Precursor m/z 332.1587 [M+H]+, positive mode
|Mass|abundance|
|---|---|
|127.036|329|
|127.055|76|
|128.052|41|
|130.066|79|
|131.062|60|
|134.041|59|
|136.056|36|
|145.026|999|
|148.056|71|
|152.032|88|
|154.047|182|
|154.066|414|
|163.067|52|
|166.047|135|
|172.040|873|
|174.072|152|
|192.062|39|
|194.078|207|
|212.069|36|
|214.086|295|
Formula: C15H20F3N3O2
Fragments: 145.026 C7H4F3+, 130.066 C9H8N+, 127.036 C7H5F2+
Smiles: CC(O)CNC(=O)NC1CCN(c2ccccc2C(F)(F)F)C1
Name: 3-[(2R)-2-hydroxypropyl]-1-{1-[2-(trifluoromethyl)phenyl]pyrrolidin-3-yl}urea
Instrument: Bruker timsTOF Pro 2
Collision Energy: 60 eV
Ccs: 170.2
